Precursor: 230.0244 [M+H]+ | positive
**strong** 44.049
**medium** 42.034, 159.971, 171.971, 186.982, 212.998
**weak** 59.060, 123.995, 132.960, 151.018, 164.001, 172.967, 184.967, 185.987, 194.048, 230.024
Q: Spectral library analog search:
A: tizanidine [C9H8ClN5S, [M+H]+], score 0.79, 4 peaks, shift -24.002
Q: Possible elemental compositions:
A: C10H6F3NS (-0.8 ppm), C9H9Cl2N3 (-1.0 ppm), C5H12NO5PS (-1.1 ppm), C6H12ClNO4S (-1.9 ppm), C6H5FN5O2P (+2.8 ppm); 10 CHNOPSFCl formulas within 5 ppm
Q: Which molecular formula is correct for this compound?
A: C9H9Cl2N3
Q: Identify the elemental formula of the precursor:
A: C9H10Cl2N3+
Q: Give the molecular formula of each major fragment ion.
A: 212.998 C9H7Cl2N2+; 186.982 C7H5Cl2N2+; 171.971 C7H4Cl2N+; 159.971 C6H4Cl2N+; 151.018 C8H6ClN+; 123.995 C6H3ClN+; 44.049 C2H6N+; 42.034 C2H4N+
Q: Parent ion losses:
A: H3N (ammonia) to 212.998
Q: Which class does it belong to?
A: Benzene and substituted derivatives / Halobenzenes
Q: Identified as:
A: clonidine
Q: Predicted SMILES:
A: Clc1cccc(Cl)c1NC1=NCCN1
Q: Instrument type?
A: Orbitrap ID-X
Q: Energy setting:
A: NCE 60
